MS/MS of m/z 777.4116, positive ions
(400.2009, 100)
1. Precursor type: [2M+Na]+
2. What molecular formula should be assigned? C20H28FN3O3
3. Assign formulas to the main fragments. 400.2009 C20H28FN3NaO3+
4. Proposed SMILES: C(NC(=O)N1CCC2CCC(O)C21)C(c1ccc(F)cc1)N1CCOCC1
5. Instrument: Bruker timsTOF Pro 2
6. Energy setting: 60 eV
7. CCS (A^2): 279.5
